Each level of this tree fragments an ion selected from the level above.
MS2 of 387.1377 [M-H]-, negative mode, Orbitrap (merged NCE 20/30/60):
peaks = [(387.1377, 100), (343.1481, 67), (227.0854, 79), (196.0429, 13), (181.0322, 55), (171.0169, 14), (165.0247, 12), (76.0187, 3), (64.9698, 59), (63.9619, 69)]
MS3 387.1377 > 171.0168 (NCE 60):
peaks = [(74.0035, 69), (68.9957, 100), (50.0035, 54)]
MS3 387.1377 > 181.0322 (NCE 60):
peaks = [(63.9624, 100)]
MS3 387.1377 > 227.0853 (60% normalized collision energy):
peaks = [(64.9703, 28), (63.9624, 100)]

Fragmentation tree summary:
C20H23N2O4S- -(C11H14N2O2)-> C9H9O2S-
C20H23N2O4S- -(C10H8O2)-> C10H15N2O2S-
From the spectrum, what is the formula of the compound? C20H24N2O4S. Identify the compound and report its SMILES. CN(C)C(CNS(=O)(=O)c1cc(C(=O)O)cc2c1CCC2)c1ccccc1.
